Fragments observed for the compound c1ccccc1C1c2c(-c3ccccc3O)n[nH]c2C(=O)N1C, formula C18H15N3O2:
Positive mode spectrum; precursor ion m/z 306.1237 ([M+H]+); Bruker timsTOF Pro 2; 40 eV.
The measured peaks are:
158.0607 <332>
232.0787 <823> C16H10NO+
249.1029 <379> C16H13N2O+
260.0952 <449> C17H12N2O+
261.0915 <347>
276.0904 <334> C17H12N2O2+
277.0983 <999> C17H13N2O2+
